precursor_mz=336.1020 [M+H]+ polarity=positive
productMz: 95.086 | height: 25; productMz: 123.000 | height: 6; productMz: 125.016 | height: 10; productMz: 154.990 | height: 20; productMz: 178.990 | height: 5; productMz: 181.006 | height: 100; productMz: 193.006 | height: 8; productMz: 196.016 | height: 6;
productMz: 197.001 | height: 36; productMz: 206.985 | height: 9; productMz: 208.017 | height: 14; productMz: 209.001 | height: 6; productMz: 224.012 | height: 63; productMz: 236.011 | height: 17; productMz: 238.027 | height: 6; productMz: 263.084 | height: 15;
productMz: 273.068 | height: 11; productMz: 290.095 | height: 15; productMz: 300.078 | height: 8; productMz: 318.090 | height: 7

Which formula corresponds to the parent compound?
C17H18ClNO4
Signature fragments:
125.016 = chlorobenzyl
What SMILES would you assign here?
O=C(NCC1(O)CCCCC1)c1cc(=O)c2cc(Cl)ccc2o1
Which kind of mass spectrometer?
Bruker timsTOF Pro 2
Which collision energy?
40 eV
Collision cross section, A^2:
281.7
